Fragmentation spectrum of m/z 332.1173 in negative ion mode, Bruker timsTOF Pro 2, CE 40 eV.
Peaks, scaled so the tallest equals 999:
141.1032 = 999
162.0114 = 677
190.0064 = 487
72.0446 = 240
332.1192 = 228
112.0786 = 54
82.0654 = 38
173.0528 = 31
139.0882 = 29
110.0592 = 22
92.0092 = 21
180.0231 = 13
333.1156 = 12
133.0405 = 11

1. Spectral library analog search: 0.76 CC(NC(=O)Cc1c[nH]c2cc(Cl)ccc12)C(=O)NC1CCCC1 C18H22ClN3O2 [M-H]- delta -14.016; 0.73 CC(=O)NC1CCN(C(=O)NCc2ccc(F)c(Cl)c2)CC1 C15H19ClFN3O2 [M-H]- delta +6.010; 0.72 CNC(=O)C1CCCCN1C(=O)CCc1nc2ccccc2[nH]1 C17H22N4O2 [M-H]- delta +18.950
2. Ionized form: [M-H]-
3. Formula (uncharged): C17H20ClN3O2
4. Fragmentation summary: 190.0064 C10H5ClNO-; 162.0114 C9H5ClN-; 141.1032 C7H13N2O-; 112.0786 C6H10NO-; 82.0654 C5H8N-; 72.0446 C3H6NO-
5. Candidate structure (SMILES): CNC(=O)C1CCCN(C(=O)Cc2c[nH]c3cc(Cl)ccc23)C1
